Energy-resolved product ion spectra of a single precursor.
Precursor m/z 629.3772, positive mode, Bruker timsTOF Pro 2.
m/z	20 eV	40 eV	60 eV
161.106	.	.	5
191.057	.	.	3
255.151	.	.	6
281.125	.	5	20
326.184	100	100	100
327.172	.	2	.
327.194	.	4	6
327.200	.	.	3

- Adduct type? [2M+Na]+
- Formula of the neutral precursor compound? C17H25N3O2
- Annotation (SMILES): CCNC(=O)NC1(C(=O)NC(C)c2ccccc2)CCCC1
